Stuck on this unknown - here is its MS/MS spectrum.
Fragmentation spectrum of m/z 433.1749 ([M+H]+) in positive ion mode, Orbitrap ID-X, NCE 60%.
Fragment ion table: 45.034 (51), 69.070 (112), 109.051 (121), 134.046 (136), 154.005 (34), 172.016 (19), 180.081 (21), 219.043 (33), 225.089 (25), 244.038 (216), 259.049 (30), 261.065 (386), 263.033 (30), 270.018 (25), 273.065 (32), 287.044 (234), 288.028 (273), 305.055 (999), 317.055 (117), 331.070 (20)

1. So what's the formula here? C20H25ClN6O3
2. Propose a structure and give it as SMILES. c1(Nc2nc(NC(CO)C(C)C)nc3c2ncn3C(C)C)ccc(C(=O)O)c(Cl)c1
3. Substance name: Purvalanol B
